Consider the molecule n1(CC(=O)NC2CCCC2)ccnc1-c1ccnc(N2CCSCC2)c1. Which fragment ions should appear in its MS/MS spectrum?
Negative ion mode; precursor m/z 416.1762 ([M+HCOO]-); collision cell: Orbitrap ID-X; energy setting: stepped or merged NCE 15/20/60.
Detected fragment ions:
44.9976 (27), 172.0870 (4), 185.0824 (3), 199.0977 (95), 245.0854 (4), 310.1671 (3), 370.1705 (100)
